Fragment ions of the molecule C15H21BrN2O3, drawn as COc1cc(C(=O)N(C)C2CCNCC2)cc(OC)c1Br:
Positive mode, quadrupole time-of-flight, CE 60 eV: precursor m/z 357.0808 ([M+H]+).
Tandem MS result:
[108.0581,37]
[154.9501,100]
[156.9288,30]
[169.9369,52]
[184.9238,81]
[186.9757,28]
[199.9472,90]
[214.9709,19]
Collision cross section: 183.3
